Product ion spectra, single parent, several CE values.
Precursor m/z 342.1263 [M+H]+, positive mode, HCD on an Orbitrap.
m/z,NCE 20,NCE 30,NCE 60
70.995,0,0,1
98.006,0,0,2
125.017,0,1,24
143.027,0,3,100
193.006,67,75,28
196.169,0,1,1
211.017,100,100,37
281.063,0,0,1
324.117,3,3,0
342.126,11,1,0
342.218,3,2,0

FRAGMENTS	193.006 C8H5N2O2S+; 125.017 C5H5N2S+
FORMULA	C18H19N3O2S
SMILES	CCCCc1ccc(NC(=O)c2cnc3scc(C)n3c2=O)cc1
